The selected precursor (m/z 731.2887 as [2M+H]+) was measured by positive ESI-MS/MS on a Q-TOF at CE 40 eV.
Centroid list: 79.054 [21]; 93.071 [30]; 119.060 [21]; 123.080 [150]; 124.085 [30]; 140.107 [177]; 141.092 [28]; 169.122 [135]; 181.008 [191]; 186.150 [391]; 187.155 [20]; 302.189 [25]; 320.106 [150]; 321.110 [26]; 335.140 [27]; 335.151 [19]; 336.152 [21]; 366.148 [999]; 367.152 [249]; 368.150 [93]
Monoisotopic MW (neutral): 365.1409
PRECURSOR_FORMULA: C34H47N6O8S2+
What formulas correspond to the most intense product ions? 366.148 C17H24N3O4S+; 320.106 C15H18N3O3S+; 186.150 C10H20NO2+; 169.122 C10H17O2+; 140.107 C8H14NO+; 123.080 C8H11O+
Give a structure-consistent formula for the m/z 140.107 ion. C8H14NO+
Provide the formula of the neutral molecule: C17H23N3O4S
Total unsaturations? 8
Anyone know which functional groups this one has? sulfonamide; pyridine
Can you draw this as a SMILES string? CCOC1CC(NS(=O)(=O)c2c[nH]c3ncccc23)C12CCOCC2
